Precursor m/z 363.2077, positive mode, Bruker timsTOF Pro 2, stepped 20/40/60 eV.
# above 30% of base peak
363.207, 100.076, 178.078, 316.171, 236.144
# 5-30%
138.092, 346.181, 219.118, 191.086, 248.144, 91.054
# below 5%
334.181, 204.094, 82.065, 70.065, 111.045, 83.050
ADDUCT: [M+H]+
NEUTRAL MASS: 362.1994
FORMULA: C23H26N2O2
GROUPS: amide, primary amine, benzene ring
SMILES: C12c3ccccc3C(CC1CNC(=O)C1(N)CCOCC1)c1ccccc12
